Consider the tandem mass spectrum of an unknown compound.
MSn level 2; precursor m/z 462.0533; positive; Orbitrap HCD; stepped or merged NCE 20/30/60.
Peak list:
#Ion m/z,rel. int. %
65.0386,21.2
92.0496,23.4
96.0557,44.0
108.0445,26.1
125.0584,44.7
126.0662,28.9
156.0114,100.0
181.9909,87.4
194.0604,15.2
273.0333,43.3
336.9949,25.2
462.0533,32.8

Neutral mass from [M+H]+: 462.0533 - 1.0073 = 461.0460 Da.
Formula: C18H15N5O6S2, -0.8 ppm, RDBE 14 (one of 197 candidates at 5 ppm).
Peak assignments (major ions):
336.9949 C13H9N2O5S2+, loss of C5H7N3O
273.0333 C13H9N2O3S+, loss of C5H7N3O3S
181.9909 C7H4NO3S+, loss of C11H12N4O3S
156.0114 C6H6NO2S+, loss of C12H10N4O4S
126.0662 C5H8N3O+, loss of C13H8N2O5S2
125.0584 C5H7N3O+, loss of C13H9N2O5S2
96.0557 C4H6N3+, loss of C14H10N2O6S2
Verdict: Necrosulfonamide, formula C18H15N5O6S2, SMILES COc1nccnc1NS(=O)(=O)c1ccc(NC(=O)C=Cc2ccc([N+](=O)[O-])s2)cc1.
